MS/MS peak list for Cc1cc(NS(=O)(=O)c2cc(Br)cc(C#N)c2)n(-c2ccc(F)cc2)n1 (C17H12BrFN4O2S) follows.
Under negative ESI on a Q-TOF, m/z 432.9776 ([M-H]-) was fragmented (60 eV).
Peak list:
78.919 -> I=100, 243.953 -> I=51, 257.967 -> I=28, 164.026 -> I=18, 179.944 -> I=14, 179.950 -> I=5, 243.910 -> I=4, 218.958 -> I=4, 135.037 -> I=3, 178.040 -> I=3, 195.937 -> I=2, 218.954 -> I=2
CCS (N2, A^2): 185.6
